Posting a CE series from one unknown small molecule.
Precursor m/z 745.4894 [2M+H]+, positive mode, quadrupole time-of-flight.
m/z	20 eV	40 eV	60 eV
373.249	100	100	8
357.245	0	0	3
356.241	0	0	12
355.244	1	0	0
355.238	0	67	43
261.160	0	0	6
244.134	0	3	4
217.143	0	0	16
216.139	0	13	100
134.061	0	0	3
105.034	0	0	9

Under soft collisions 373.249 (C22H33N2O3+) leads; under hard collisions 216.139 (C14H18NO+) leads.
fragments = 373.249 C22H33N2O3+, 355.238 C22H31N2O2+, 216.139 C14H18NO+
formula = C22H32N2O3
smiles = CCC1(C(=O)NCC2CCCCC2O)CCN(C(=O)c2ccccc2)CC1
